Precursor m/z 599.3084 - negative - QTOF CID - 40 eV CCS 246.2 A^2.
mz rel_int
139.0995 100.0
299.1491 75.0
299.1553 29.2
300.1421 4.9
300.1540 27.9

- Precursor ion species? [2M-H]-
- exact_mass_neutral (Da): 300.1586
- Formula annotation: C16H20N4O2
- Assign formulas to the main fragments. 139.0995 C6H11N4-
- Which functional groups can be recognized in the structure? amide, benzene ring
- SMILES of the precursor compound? CCC(NC(=O)C1CCOc2ccccc21)c1nc(C)n[nH]1
